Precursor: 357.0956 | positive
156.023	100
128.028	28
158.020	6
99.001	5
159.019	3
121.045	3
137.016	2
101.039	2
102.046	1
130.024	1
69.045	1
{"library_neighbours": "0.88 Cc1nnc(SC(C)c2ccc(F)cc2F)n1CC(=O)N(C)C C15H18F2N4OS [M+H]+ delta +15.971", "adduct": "[M+H]+", "formula": "C15H18ClFN4OS", "fragments": "156.023 C5H6N3OS+, 128.028 C4H6N3S+, 99.001 C3H3N2S+", "smiles": "C(C)(Sc1nnc(C)n1CC(=O)N(C)C)c1ccc(F)c(Cl)c1", "instrument": "Bruker timsTOF Pro 2", "collision_energy": "40 eV", "ccs": "176.6"}
